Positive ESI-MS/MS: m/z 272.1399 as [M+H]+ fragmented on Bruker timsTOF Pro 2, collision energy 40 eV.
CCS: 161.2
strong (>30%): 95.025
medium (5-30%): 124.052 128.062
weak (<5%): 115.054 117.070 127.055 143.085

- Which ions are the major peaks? 128.062 C10H8+; 124.052 C5H6N3O+; 95.025 C4H3N2O+
- Composition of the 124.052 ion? C5H6N3O+
- What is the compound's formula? C15H17N3O2
- Title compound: N-{[(2S,3R)-2-phenyloxolan-3-yl]methyl}-1H-pyrazole-3-carboxamide
- Output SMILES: O=C(NCC1CCOC1c1ccccc1)c1cc[nH]n1
